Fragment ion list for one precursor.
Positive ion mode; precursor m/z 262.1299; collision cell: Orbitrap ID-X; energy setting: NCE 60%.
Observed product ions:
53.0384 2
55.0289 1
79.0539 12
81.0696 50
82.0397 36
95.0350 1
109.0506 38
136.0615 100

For [M+H]+ the neutral molecule weighs 262.1299 - 1.0073 = 261.1226.
Filtering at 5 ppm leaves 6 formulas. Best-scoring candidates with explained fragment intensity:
C12H15N5O2 +0.2 ppm, 100%
C12H23NOS2 +2.0 ppm, 26%
C7H16ClN9 +3.5 ppm, 58%
C9H16FN5O3 -4.2 ppm, 58%
The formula C12H15N5O2 best accounts for the observed fragments, at +0.2 ppm and RDBE 8.
Candidate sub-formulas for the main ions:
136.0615 C5H6N5+, loss of C7H10O2
81.0696 C6H9+, loss of C6H7N5O2
79.0539 C6H7+, loss of C6H9N5O2
Structural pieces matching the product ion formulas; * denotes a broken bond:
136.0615 *Nc1nccn2cnnc12
81.0696 *C1CCC(*)CC1
79.0539 *C1CCC(*)CC1
The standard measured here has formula C12H15N5O2 and structure O=C(O)C1CCC(Nc2nccn3cnnc23)CC1.
